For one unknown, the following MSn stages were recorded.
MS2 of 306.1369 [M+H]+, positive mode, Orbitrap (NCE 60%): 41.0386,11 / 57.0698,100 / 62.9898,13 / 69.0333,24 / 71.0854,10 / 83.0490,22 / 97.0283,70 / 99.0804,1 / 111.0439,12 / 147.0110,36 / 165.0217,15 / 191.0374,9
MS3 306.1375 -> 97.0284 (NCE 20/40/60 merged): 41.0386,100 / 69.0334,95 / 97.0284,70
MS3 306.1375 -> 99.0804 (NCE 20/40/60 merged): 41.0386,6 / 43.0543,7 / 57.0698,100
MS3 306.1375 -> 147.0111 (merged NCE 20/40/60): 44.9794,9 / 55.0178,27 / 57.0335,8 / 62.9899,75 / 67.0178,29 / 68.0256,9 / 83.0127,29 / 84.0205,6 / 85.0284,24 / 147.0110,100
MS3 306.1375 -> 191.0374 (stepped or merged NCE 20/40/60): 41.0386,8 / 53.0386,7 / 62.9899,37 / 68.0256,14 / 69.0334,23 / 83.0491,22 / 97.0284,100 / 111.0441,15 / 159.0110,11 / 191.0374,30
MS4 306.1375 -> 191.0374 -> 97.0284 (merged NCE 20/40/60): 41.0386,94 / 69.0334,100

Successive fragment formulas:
C13H24NO5S+ -(C8H19NO3S)-> C5H5O2+
C13H24NO5S+ -(C7H13NO4S)-> C6H11O+
C13H24NO5S+ -(C8H17NO2)-> C5H7O3S+
C13H24NO5S+ -(C6H13NO)-> C7H11O4S+ -(C2H6O2S)-> C5H5O2+
1. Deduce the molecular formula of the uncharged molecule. C13H23NO5S
2. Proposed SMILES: COC(=O)C1(CNC(=O)CC(C)(C)C)CC1S(C)(=O)=O
